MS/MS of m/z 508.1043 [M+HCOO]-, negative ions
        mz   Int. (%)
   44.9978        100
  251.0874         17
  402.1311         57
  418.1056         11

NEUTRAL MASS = 463.1061
FORMULA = C24H19BFNO5S
FRAGMENTS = 402.1311 C23H18BFNO4-
GROUPS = imide; thioether; benzene ring; aryl fluoride
SMILES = O=C1SC(=Cc2ccc(OCc3cccc(B(O)O)c3)cc2)C(=O)N1Cc1ccc(F)cc1
INSTRUMENT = Orbitrap ID-X
COLLISION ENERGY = NCE 20%
